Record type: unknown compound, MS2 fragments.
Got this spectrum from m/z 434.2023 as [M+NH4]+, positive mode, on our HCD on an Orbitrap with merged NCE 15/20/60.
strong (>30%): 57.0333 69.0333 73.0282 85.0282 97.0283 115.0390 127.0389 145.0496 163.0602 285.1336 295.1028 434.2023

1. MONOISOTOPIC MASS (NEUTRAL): 416.1682
2. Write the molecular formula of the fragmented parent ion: C19H32NO10+
3. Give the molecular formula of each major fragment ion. 295.1028 C11H19O9+, 285.1336 C14H21O6+, 163.0602 C6H11O5+, 145.0496 C6H9O4+, 115.0390 C5H7O3+, 85.0282 C4H5O2+, 73.0282 C3H5O2+, 57.0333 C3H5O+
4. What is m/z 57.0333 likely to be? C3H5O+
5. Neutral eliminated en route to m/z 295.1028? C8H13NO
6. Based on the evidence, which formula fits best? C19H28O10
7. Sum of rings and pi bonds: 6
8. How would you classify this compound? Carbohydrates and carbohydrate conjugates
9. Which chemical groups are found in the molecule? alcohol, glycoside, benzene ring
10. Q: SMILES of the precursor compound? OCC1OC(OCCc2ccccc2)C(OC2OCC(O)C(O)C2O)C(O)C1O
11. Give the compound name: Phenethyl 2-O-(beta-D-xylopyranosyl)-beta-D-glucopyranoside
